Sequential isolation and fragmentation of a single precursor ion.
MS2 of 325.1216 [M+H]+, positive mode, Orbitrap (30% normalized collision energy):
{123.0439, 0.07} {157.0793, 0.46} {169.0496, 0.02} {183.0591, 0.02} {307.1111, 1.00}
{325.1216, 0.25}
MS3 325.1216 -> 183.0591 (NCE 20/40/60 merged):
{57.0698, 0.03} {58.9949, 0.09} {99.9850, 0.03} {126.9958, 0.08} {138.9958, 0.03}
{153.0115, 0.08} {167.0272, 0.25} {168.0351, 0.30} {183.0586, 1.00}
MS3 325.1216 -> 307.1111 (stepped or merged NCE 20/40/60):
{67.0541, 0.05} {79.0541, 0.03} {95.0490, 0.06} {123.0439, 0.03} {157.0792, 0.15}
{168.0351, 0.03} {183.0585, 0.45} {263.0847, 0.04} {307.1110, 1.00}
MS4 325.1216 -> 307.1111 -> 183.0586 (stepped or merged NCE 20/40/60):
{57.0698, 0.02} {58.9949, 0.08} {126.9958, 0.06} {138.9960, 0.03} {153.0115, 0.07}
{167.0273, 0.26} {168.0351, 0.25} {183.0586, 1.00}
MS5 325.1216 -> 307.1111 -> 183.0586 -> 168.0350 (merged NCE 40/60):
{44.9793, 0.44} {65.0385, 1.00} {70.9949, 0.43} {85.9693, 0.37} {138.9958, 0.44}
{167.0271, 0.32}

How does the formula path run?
C15H21N2O4S+ -(C7H10O3)-> C8H11N2OS+
C15H21N2O4S+ -(H2O)-> C15H19N2O3S+ -(C7H8O2)-> C8H11N2OS+ -(CH3)-> C7H8N2OS+
1. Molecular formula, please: C15H20N2O4S
2. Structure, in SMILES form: CC(C)(C)c1csc(NC(=O)C2C3CCC(O3)C2C(=O)O)n1
